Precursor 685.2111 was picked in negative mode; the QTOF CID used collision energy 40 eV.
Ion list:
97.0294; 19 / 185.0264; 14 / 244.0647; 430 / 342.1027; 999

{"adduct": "[2M-H]-", "formula": "C15H21NO6S", "precursor_ion": "C30H41N2O12S2-", "groups": "carboxylic acid; methoxy; sulfonamide; benzene ring", "smiles": "COCc1ccc(OC)c(S(=O)(=O)N(C)C2CC(C(=O)O)C2)c1"}
